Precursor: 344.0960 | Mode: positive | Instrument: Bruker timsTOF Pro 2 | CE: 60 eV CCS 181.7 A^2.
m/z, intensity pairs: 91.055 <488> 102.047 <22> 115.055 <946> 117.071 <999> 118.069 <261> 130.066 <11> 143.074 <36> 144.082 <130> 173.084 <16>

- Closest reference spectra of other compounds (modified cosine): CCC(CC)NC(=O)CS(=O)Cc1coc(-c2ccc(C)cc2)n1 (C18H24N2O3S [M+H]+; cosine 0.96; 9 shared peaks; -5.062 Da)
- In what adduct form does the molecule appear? [M+H]+
- Monoisotopic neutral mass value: 343.0878
- Candidate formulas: C18H17NO4S (+2.6 ppm), C7H18Cl2F3N7O (-4.3 ppm), C14H19FN3O2PS (-9.4 ppm); 86 CHNOPSFCl formulas within 10 ppm
- Which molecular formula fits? C18H17NO4S
- Precursor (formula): C18H18NO4S+
- Compound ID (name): 4-[(3-methoxybenzenesulfonyl)methyl]-2-(4-methylphenyl)-1,3-oxazole
- Compound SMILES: COc1cccc(S(=O)(=O)Cc2coc(-c3ccc(C)cc3)n2)c1
